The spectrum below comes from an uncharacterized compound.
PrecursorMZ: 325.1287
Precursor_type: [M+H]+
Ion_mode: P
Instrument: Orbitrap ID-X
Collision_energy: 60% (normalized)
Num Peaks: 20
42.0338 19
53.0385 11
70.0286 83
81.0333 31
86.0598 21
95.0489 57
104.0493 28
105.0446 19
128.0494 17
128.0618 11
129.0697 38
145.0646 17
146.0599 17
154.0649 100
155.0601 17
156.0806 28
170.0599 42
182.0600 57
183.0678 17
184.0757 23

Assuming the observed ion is [M+H]+, M is 325.1287 - 1.0073 = 324.1214 Da.
Against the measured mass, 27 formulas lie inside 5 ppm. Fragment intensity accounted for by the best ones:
C12H17ClN8O +0.1 ppm, 91%
C11H17N8O2P +0.7 ppm, 100%
C10H13FN10O2 +2.2 ppm, 100%
C17H16N4O3 -2.5 ppm, 100%
Equal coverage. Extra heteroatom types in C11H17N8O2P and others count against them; C17H16N4O3 stands (-2.5 ppm, RDBE 12).
How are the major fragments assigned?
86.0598 C4H8NO+, loss of C13H9N3O2
81.0333 C5H5O+, loss of C12H12N4O2
70.0286 C3H4NO+, loss of C14H13N3O2
53.0385 C4H5+, loss of C13H12N4O3
42.0338 C2H4N+, loss of C15H13N3O3
Annotation: O=C(c1nnn(-c2ccccc2)c1-c1ccco1)N1CCOCC1, C17H16N4O3
